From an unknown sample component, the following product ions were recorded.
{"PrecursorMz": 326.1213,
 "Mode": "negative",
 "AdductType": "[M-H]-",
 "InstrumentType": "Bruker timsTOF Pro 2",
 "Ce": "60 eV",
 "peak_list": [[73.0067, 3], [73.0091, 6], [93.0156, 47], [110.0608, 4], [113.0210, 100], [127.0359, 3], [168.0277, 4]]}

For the [M-H]- case the neutral comes to 326.1213 + 1.0073 = 327.1286 Da.
formula_candidates=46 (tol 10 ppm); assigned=C16H19F2NO4; error=+1.1 ppm; rdbe=7
Assigned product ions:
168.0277 C8H4F2NO-, loss of C8H14O3
113.0210 C6H3F2-, loss of C10H15NO4
110.0608 C6H8NO-, loss of C10H10F2O3
These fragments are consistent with 3-{N-[(3,4-difluorophenyl)methyl]-1-(oxan-3-yl)formamido}propanoic acid, C16H19F2NO4 (c1c(CN(CCC(=O)O)C(=O)C2CCCOC2)ccc(F)c1F).
